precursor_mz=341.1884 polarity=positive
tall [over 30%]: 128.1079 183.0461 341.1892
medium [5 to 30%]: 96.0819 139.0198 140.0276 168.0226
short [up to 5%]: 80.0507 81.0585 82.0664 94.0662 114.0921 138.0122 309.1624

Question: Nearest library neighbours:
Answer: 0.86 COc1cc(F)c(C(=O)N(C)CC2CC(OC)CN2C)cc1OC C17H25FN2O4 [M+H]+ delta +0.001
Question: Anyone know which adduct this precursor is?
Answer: [M+H]+
Question: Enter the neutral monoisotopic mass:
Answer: 340.1798
Question: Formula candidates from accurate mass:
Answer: C17H25FN2O4 (+3.8 ppm), C14H29FN2O4S (-6.1 ppm), C12H23F3N6O2 (-6.9 ppm), C16H28F3O2P (+9.5 ppm); 40 CHNOPSFCl formulas within 10 ppm
Question: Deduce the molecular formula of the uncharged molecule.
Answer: C17H25FN2O4
Question: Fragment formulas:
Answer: 309.1624 C16H22FN2O3+, 183.0461 C9H8FO3+, 140.0276 C7H5FO2+, 139.0198 C7H4FO2+, 128.1079 C7H14NO+, 96.0819 C6H10N+
Question: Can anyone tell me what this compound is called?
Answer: 6-fluoro-2,3-dimethoxy-N-{[(2S,4S)-4-methoxy-1-methylpyrrolidin-2-yl]methyl}-N-methylbenzamide
Question: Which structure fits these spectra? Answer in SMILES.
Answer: COc1ccc(F)c(C(=O)N(C)CC2CC(OC)CN2C)c1OC
Question: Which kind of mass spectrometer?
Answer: Bruker timsTOF Pro 2
Question: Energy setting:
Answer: stepped 20/40/60 eV
